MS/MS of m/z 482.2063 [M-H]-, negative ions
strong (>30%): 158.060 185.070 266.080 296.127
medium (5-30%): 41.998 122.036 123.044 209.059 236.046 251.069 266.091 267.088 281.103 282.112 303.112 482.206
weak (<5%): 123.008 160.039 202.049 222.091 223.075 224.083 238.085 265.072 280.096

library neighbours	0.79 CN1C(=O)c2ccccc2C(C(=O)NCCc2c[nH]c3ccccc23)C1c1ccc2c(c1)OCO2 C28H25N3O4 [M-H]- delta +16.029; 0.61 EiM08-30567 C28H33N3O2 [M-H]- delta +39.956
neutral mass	483.2158
candidate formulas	C20H28F3N9S (-1.0 ppm), C19H38ClF3NO5P (+1.6 ppm), C16H31ClF5N7O2 (-2.5 ppm), C18H36F3NO8S (+4.6 ppm), C29H29N3O4 (-4.6 ppm); 104 CHNOPSFCl formulas within 5 ppm
formula	C29H29N3O4
precursor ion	C29H28N3O4-
fragments	296.127 C18H18NO3-; 266.080 C16H12NO3-; 185.070 C11H9N2O-; 158.060 C10H8NO-; 41.998 CNO-
diagnostic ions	41.998 = cyanate
groups	amide, lactam, methoxy, benzene ring, indole
smiles	c1ccc2c(CCNC(=O)C3c4ccccc4C(=O)N(C)C3c3ccc(OC)c(OC)c3)c[nH]c2c1
instrument	Orbitrap ID-X
collision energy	NCE 20/30/60 merged
